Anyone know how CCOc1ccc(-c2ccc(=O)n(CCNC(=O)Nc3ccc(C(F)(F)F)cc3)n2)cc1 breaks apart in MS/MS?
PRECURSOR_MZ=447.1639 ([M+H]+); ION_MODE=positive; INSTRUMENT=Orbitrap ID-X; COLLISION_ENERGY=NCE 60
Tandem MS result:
mass_to_charge = [286.1193, 243.1127, 228.0896, 217.0971, 215.0814, 214.0737, 200.0579, 199.0499, 198.0547, 197.0705, 189.0656, 187.0863, 186.0787, 170.0598, 160.0754, 135.0676]
int = [2.5, 100.0, 2.2, 9.9, 43.7, 10.2, 4.0, 3.4, 12.8, 2.4, 4.1, 16.5, 3.3, 5.9, 3.4, 2.3]
